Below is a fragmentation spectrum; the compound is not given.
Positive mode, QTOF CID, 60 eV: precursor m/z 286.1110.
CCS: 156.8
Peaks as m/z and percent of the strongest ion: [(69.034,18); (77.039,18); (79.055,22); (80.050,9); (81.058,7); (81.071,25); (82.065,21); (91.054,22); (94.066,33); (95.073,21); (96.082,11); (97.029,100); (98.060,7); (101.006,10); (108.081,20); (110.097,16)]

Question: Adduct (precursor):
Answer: [M+H]+
Question: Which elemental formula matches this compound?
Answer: C13H19NO4S
Question: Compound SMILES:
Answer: c1(C)ccc(S(=O)(=O)N2CCOCC2(C)C2CC2)o1
Question: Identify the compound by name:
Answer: 3-cyclopropyl-3-methyl-4-[(5-methylfuran-2-yl)sulfonyl]morpholine
